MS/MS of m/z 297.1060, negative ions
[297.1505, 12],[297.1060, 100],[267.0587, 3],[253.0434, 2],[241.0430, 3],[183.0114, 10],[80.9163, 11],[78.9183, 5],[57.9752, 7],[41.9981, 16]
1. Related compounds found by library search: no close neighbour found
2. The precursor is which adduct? [M-H]-
3. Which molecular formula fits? C17H18N2OS
4. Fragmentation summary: 241.0430 C13H9N2OS-, 41.9981 CNO-
5. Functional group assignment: thioether; benzene ring; pyrimidine
6. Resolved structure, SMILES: CSc1nc(=O)c2c([nH]1)-c1ccccc1CC21CCCC1
7. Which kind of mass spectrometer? Orbitrap ID-X
8. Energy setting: NCE 20/60 merged
